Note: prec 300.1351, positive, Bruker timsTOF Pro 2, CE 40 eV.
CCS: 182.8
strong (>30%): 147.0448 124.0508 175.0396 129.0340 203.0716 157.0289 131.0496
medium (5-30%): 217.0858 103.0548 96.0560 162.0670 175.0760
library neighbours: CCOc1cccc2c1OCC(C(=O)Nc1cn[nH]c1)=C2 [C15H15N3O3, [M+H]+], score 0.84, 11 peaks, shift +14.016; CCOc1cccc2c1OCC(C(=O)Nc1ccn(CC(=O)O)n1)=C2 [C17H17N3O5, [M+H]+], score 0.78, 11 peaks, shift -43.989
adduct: [M+H]+
neutral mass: 299.1270
formula: C16H17N3O3
fragments: 175.0396 C10H7O3+, 147.0448 C9H7O2+, 124.0508 C5H6N3O+
smiles: CCOc1cccc2c1OCC(C(=O)Nc1cnn(C)c1)=C2
